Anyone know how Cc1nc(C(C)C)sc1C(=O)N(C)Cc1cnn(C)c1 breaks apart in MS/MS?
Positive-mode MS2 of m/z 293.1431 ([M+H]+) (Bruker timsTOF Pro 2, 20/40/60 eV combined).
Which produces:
70.065/3
70.995/5
87.026/6
95.061/46 [C5H7N2+]
126.038/7 [C6H8NS+]
127.045/10 [C6H9NS+]
140.053/5 [C7H10NS+]
141.061/5 [C7H11NS+]
142.069/9 [C7H12NS+]
168.049/29 [C8H10NOS+]
183.059/3 [C8H11N2OS+]
184.067/3 [C8H12N2OS+]
197.075/13 [C9H13N2OS+]
199.091/22 [C9H15N2OS+]
220.091/3
293.144/100 [C14H21N4OS+]
CCS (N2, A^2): 170.4
